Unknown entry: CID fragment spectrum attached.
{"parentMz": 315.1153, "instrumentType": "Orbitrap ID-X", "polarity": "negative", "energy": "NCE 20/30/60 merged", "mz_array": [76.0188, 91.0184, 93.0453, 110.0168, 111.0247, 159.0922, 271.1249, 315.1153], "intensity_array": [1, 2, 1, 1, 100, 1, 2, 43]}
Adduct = [M-H]-
Fragments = 111.0247 C6H4FO-
Formula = C17H17FN2O3
Smiles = c1cc(OC2CCN(c3ccc(C(=O)O)cn3)CC2)ccc1F
